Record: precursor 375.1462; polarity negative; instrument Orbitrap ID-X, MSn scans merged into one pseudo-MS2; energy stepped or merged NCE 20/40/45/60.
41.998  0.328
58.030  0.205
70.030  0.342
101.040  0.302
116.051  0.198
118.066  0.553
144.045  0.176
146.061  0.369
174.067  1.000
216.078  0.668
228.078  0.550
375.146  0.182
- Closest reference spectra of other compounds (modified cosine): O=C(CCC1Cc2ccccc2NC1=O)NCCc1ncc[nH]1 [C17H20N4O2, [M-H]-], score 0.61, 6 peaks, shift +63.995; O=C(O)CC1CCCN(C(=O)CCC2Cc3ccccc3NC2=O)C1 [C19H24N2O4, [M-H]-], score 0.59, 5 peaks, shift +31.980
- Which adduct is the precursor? [M-H]-
- Give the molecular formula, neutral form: C21H20N4O3
- Predicted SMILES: O=C(CCC1Cc2ccccc2NC1=O)Nc1c(-c2ccccc2)[nH][nH]c1=O
